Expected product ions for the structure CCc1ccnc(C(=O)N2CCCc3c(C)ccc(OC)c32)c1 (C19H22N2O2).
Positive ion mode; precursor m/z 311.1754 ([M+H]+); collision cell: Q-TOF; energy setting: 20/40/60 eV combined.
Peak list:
Abundant at m/z 106.066, 311.177.
Less abundant at m/z 77.040, 79.055, 124.077, 134.061, 162.092, 176.108, 177.116, 296.153.
Low abundance at m/z 117.071, 145.066, 146.062.
